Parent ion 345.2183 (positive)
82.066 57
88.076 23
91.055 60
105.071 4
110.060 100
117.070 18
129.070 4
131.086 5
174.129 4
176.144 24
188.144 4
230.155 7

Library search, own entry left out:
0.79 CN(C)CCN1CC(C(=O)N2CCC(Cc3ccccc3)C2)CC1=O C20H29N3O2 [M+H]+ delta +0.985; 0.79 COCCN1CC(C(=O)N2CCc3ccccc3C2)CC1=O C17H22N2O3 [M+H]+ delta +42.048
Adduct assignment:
[M+H]+
Give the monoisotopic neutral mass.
344.2100
Candidate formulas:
C17H29FN2O4 (-0.3 ppm), C13H28N8OS (+1.0 ppm), C20H28N2O3 (+3.0 ppm), C18H25FN6 (-4.2 ppm), C17H30ClFN4 (-9.5 ppm); 26 CHNOPSFCl formulas within 10 ppm
Empirical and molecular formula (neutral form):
C20H28N2O3
Major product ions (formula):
176.144 C12H18N+, 110.060 C6H8NO+, 91.055 C7H7+, 88.076 C4H10NO+, 82.066 C5H8N+
Ring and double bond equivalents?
8
2D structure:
COCCN1CC(C(=O)N2CCC(Cc3ccccc3)CC2)CC1=O
Instrument:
Bruker timsTOF Pro 2
Energy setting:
60 eV
Collision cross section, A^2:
190.4
